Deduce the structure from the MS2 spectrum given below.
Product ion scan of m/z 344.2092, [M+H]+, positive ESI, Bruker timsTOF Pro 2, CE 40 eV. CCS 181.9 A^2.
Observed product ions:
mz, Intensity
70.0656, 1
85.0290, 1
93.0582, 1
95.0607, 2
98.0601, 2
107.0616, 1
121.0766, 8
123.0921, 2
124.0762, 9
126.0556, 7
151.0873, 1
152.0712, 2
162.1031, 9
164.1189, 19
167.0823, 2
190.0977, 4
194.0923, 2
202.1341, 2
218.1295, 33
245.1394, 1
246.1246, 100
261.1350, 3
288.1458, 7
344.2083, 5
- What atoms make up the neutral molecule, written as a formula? C18H25N5O2
- Deduced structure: CC(C)(C)c1noc(CCC(=O)N2CCN(c3ccncc3)CC2)n1
